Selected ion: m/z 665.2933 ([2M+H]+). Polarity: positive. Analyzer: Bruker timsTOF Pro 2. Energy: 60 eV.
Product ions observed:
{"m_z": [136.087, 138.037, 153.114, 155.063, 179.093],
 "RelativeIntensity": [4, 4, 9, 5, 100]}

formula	C15H20N6OS
groups	urea; thiazole
smiles	O=C(NCCc1nnc2n1CCC2)NCc1csc(C2CC2)n1
name	1-[(2-cyclopropyl-1,3-thiazol-4-yl)methyl]-3-(2-{5H,6H,7H-pyrrolo[2,1-c][1,2,4]triazol-3-yl}ethyl)urea
